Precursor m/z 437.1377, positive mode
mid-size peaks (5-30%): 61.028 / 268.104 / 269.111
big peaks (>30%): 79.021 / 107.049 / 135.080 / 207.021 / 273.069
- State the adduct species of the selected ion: [M+H]+
- Which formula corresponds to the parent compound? C22H25ClO7
- Which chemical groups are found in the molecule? alcohol, benzene ring, aryl chloride
- Give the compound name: Ertugliflozin
- Top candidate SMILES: CCOc1ccc(Cc2cc(C34OCC(CO)(O3)C(O)C(O)C4O)ccc2Cl)cc1
- MS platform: Orbitrap ID-X
- Collision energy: 45% (normalized)
